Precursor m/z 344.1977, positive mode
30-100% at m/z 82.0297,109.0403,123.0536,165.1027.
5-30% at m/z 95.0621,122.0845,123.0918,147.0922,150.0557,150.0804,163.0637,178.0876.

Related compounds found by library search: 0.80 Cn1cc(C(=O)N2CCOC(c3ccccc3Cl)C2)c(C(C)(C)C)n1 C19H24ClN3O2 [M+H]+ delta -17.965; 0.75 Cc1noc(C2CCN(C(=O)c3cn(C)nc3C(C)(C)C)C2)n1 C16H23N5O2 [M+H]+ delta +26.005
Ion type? [M+H]+
Computed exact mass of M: 343.1896
Which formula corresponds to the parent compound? C19H25N3O3
Present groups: amide; methoxy; benzene ring; pyrazole
SMILES: COc1ccc2c(c1)N(C(=O)c1cn(C)nc1C(C)(C)C)CC(C)O2
Instrument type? Bruker timsTOF Pro 2
CE: 60 eV
Collision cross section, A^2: 184.0
